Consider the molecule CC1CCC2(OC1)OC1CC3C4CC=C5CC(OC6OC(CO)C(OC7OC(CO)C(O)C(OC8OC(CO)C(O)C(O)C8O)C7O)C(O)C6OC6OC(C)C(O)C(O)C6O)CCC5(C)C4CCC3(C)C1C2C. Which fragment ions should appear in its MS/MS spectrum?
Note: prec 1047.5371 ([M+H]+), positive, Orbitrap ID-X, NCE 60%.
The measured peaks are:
69.034/11.7 "C4H5O+"
69.070/9.8 "C5H9+"
71.049/57.5 "C4H7O+"
81.070/5.7 "C6H9+"
83.049/16.5 "C5H7O+"
85.029/100.0 "C4H5O2+"
93.070/6.8 "C7H9+"
97.029/11.2 "C5H5O2+"
105.070/7.5 "C8H9+"
129.056/5.8 "C6H9O3+"
133.102/6.3 "C10H13+"
143.086/5.5 "C11H11+"
147.117/8.5 "C11H15+"
157.102/12.5
159.118/8.6
253.197/13.2 "C19H25+"
